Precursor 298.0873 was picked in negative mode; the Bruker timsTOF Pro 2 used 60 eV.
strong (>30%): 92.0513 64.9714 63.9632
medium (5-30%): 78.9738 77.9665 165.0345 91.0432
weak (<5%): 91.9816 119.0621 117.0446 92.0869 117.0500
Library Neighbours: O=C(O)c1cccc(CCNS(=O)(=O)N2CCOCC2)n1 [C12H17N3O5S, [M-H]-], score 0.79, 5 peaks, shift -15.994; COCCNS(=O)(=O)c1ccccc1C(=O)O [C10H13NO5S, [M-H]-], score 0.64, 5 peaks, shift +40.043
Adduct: [M-H]-
Formula: C12H17N3O4S
Fragments: 92.0513 C6H6N-; 91.0432 C6H5N-; 78.9738 HNO2S-; 77.9665 NO2S-; 64.9714 HO2S-; 63.9632 O2S-
Smiles: C(NS(=O)(=O)N1CCOCC1)C(=O)Nc1ccccc1
